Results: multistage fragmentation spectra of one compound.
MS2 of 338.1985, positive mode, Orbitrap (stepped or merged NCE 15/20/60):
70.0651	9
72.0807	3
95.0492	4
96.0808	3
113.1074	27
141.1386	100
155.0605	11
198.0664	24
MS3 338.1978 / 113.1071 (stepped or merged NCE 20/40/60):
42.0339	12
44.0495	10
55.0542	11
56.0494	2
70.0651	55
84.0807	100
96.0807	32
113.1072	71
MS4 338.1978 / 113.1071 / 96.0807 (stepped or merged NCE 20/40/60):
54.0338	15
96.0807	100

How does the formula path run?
C19H24N5O+, minus C13H11N3O gives C6H13N2+, minus H3N gives C6H10N+
1. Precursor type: [M+H]+
2. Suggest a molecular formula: C19H23N5O
3. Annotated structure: O=C(Nc1ccc(-c2ccccc2)nn1)N1CCC(N2CCCC2)C1
